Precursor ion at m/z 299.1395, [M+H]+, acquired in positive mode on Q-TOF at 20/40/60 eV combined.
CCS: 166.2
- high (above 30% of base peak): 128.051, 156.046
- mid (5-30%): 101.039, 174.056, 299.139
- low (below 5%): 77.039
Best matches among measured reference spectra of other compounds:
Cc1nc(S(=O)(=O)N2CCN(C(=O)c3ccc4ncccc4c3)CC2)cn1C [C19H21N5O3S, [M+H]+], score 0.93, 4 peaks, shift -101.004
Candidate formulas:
C17H18N2O3 (+1.6 ppm), C12H27ClN2S2 (+6.1 ppm), C8H23N6O2PS (-6.2 ppm), C17H21ClF2 (+7.5 ppm); 34 CHNOPSFCl formulas within 10 ppm
Which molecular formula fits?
C17H18N2O3
What's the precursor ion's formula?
C17H19N2O3+
Major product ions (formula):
156.046 C10H6NO+, 128.051 C9H6N+
Deduced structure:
CC1CCC(C(=O)O)CN1C(=O)c1cccc2cccnc12
